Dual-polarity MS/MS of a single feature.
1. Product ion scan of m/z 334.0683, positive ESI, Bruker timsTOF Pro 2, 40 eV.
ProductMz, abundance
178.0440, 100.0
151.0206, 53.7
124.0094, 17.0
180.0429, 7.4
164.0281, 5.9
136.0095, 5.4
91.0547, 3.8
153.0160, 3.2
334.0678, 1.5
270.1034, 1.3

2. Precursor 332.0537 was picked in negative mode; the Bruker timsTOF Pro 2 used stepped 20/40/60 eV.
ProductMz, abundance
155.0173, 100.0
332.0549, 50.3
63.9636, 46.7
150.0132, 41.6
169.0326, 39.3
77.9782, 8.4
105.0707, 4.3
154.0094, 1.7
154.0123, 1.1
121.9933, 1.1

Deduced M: 333.0610 from 334.0683 as [M+H]+, 333.0610 from 332.0537 as [M-H]-.
- Chemical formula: C15H15N3O2S2
- Peak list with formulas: from the [M+H]+ precursor, 178.0440 C8H8N3S+, 164.0281 C7H6N3S+, 151.0206 C8H7OS+, 136.0095 C6H4N2S+, 91.0547 C7H7+
- Annotation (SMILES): O=S(=O)(CCNc1ncnc2sccc12)Cc1ccccc1
- Compound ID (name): N-(2-phenylmethanesulfonylethyl)thieno[2,3-d]pyrimidin-4-amine
